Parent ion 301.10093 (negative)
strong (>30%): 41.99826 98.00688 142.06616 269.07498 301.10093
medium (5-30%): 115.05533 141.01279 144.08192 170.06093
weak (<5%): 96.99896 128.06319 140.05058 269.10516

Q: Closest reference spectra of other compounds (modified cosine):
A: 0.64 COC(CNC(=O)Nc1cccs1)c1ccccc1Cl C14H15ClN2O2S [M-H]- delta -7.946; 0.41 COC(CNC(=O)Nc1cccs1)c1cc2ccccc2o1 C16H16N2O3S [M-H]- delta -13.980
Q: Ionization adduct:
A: [M-H]-
Q: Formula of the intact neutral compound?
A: C16H18N2O2S
Q: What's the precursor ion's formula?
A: C16H17N2O2S-
Q: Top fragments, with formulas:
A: 269.07498 C15H13N2OS-, 98.00688 C4H4NS-, 41.99826 CNO-
Q: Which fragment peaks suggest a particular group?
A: 41.99826 = cyanate
Q: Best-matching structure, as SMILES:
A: c1ccc2c(c1)CC(CNC(=O)Nc1cccs1)(OC)C2
Q: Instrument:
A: Orbitrap ID-X, MSn scans merged into one pseudo-MS2
Q: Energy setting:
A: NCE 15/20/30/40/60 merged
